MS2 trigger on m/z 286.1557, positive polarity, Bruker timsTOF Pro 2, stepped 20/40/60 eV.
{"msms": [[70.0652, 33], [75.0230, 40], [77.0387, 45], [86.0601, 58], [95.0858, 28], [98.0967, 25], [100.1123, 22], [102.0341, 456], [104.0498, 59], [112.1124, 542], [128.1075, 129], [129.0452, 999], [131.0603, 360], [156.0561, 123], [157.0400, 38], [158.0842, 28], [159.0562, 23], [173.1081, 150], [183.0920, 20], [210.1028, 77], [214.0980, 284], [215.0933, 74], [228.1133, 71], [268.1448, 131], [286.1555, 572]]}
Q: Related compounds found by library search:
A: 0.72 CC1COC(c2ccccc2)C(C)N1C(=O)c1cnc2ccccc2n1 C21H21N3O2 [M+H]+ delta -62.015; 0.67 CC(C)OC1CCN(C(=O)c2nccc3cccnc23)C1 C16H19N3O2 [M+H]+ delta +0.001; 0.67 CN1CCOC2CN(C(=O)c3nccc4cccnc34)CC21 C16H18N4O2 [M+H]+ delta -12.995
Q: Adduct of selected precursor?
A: [M+H]+
Q: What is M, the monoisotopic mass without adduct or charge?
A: 285.1477
Q: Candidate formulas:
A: C13H20FN3O3 (-1.6 ppm), C16H19N3O2 (+2.4 ppm), C15H24ClNO2 (-4.0 ppm); 20 CHNOPSFCl formulas within 10 ppm
Q: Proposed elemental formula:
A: C16H19N3O2
Q: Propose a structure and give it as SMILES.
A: CC1COC(C)(C)CN1C(=O)c1cnc2ccccc2n1
Q: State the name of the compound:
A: 2-[(5S)-2,2,5-trimethylmorpholine-4-carbonyl]quinoxaline
